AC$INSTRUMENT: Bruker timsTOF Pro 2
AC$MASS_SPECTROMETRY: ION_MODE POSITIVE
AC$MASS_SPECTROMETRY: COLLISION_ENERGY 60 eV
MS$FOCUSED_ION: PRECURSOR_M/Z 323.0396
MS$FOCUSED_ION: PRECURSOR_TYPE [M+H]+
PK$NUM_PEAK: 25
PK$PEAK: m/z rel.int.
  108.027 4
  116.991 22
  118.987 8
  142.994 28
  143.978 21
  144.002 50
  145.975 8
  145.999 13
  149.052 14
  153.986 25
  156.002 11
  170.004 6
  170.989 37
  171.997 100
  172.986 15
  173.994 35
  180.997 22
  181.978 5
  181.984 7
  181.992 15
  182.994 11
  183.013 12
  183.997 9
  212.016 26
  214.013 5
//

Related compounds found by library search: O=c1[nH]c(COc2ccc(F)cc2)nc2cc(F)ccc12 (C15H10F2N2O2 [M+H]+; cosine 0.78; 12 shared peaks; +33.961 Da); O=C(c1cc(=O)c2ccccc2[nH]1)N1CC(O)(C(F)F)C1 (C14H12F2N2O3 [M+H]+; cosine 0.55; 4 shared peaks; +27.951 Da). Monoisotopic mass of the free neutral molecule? 322.0321. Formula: C15H9ClF2N2O2. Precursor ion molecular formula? C15H10ClF2N2O2+. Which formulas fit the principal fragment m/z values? 181.978 C8H2ClFNO+, 180.997 C8H3ClFN2+. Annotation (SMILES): O=c1[nH]c(COc2ccc(F)cc2)nc2cc(F)c(Cl)cc12.
